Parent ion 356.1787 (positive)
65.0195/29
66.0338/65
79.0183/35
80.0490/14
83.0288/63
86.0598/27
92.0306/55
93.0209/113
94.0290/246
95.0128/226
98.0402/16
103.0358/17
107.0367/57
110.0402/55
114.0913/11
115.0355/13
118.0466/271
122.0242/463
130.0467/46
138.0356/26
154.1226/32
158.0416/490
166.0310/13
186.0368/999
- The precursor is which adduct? [M+H]+
- State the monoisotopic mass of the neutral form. 355.1707
- So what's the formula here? C17H23F2N3O3
- Functional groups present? amide; tertiary amine; pyridine; morpholine; pyrrolidine
- Annotation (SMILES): CC1C(N2CCOCC2)CCN1C(=O)c1ccc(OCC(F)F)nc1
- What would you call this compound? 4-[(2R,3R)-1-[6-(2,2-difluoroethoxy)pyridine-3-carbonyl]-2-methylpyrrolidin-3-yl]morpholine
- Which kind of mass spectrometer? Bruker timsTOF Pro 2
- Energy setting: 60 eV
- CCS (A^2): 185.0
